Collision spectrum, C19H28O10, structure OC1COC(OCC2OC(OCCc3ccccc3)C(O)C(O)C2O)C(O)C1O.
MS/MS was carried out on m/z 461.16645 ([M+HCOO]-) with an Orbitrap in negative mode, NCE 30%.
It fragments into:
weak (≤ 5 %)	99.00864 [C4H3O3-]; 129.01926 [C5H5O4-]; 85.02935 [C4H5O2-]; 125.02437 [C6H5O3-]; 73.02930 [C3H5O2-]
medium (5–30 %)	113.02434 [C5H5O3-]; 119.03489 [C4H7O4-]; 179.05591 [C6H11O6-]; 161.04547 [C6H9O5-]; 143.03493 [C6H7O4-]
strong (> 30 %)	89.02424 [C3H5O3-]; 44.99794 [CHO2-]; 191.05582 [C7H11O6-]; 149.04550 [C5H9O5-]; 131.03488 [C5H7O4-]; 59.01362 [C2H3O2-]; 71.01366 [C3H3O2-]; 101.02428 [C4H5O3-]
